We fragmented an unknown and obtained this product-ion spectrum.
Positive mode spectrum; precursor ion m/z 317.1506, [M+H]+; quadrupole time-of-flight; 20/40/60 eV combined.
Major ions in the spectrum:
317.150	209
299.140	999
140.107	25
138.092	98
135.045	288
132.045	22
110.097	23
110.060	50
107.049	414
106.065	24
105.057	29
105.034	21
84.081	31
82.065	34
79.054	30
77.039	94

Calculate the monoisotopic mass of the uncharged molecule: 316.1423. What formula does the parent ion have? C17H21N2O4+. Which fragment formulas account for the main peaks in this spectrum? 299.140 C17H19N2O3+, 135.045 C8H7O2+, 107.049 C7H7O+. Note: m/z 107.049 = C7H7O+. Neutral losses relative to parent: H2O (water) to 299.140. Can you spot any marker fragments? 77.039 = phenyl. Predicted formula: C17H20N2O4. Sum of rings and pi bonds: 9. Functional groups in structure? carboxylic acid; amide; benzene ring. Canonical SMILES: CCc1noc(CC)c1CC(=O)NCc1ccc(C(=O)O)cc1.
